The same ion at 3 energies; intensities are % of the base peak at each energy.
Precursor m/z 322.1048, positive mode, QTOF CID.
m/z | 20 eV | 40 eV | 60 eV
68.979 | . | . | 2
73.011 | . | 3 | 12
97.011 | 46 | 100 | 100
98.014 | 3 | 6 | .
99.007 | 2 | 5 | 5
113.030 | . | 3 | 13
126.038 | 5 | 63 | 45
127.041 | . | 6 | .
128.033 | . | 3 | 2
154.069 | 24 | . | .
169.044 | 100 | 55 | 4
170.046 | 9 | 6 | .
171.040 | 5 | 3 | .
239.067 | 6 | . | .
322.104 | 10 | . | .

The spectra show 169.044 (C7H9N2OS+) as the strongest signal at low energy, with 97.011 (C5H5S+) taking its place at high energy.
1. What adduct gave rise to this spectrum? [M+H]+
2. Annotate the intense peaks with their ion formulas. 169.044 C7H9N2OS+; 154.069 C8H12NS+; 126.038 C6H8NS+; 113.030 C5H7NS+; 97.011 C5H5S+
3. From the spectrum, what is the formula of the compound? C15H19N3OS2
4. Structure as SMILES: Cc1csc(CCNC(=O)N(Cc2cccs2)C2CC2)n1
